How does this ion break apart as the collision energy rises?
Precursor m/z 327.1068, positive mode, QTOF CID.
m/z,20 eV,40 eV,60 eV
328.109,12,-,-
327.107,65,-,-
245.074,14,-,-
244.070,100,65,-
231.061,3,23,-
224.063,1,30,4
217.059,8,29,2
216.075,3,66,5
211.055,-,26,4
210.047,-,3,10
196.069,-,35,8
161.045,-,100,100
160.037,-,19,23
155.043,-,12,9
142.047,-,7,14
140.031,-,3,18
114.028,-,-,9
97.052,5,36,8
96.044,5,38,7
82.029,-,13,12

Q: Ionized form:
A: [M+H]+
Q: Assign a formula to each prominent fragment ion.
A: 244.070 C10H9F3N3O+, 224.063 C10H8F2N3O+, 216.075 C9H9F3N3+, 96.044 C5H6NO+, 82.029 C4H4NO+
Q: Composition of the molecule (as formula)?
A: C14H13F3N4O2
Q: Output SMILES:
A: Cc1cc(C(F)(F)F)c2c(=O)n(Cc3cc(C)on3)n(C)c2n1
Q: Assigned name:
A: 1,6-dimethyl-2-[(5-methyl-1,2-oxazol-3-yl)methyl]-4-(trifluoromethyl)-1H,2H,3H-pyrazolo[3,4-b]pyridin-3-one
